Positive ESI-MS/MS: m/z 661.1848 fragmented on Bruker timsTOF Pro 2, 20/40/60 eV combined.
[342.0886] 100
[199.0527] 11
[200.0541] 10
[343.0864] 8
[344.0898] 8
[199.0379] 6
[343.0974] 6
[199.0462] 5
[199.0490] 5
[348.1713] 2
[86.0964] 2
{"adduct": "[2M+Na]+", "formula": "C15H17N3O3S", "rdbe": "9", "smiles": "Cc1cccc2nc(C(=O)N3CCSCC3CC(=O)O)cn12"}
